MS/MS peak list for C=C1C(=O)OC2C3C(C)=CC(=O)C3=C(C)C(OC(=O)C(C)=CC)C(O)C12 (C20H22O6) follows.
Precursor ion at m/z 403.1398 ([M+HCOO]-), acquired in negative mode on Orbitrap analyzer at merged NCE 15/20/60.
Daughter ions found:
44.9979:100[CHO2-] 99.0451:17[C5H7O2-] 141.0193:3 170.0733:3[C12H10O-] 185.0969:9[C13H13O-] 195.0811:3[C14H11O-] 198.0680:6[C13H10O2-] 213.0915:88[C14H13O2-] 257.0807:37[C15H13O4-] 275.0912:3[C15H15O5-] 313.1426:3[C19H21O4-] 357.1318:11[C20H21O6-]
